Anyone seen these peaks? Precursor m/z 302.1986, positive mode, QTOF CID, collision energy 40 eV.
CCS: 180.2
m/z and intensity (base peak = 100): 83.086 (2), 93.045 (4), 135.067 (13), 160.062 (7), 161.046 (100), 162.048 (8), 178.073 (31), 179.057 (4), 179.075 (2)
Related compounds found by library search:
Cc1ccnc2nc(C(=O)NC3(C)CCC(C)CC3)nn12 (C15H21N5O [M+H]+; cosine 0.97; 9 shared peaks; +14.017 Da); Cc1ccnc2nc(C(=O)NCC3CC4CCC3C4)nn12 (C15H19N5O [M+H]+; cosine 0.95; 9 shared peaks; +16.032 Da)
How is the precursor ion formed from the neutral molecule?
[M+H]+
exact_mass_neutral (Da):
301.1903
Formulas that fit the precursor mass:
C14H28N3O2P (-2.0 ppm), C8H25ClFN9 (+2.6 ppm), C16H23N5O (+3.5 ppm), C10H25F2N5O3 (-4.1 ppm); 10 CHNOPSFCl formulas within 10 ppm
Deduce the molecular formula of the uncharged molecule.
C16H23N5O
Neutral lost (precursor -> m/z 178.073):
C9H16
Enter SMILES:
Cc1ccnc2nc(C(=O)NCC3CCCCCCC3)nn12
